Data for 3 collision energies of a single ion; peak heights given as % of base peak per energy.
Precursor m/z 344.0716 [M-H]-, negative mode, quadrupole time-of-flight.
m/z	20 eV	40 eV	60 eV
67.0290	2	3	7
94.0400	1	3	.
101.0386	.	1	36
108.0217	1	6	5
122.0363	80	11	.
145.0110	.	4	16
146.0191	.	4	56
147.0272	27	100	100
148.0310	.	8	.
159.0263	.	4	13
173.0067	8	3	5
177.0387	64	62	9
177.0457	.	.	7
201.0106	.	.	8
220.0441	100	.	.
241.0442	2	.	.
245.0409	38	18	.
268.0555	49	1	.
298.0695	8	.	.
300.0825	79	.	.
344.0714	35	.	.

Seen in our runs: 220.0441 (C11H10NO2S-) tops the low-energy scan, 147.0272 (C9H7S-) tops the high-energy scan.
formula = C16H15N3O4S
smiles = COCc1c(C(=O)Nc2ccn(CC(=O)O)n2)sc2ccccc12
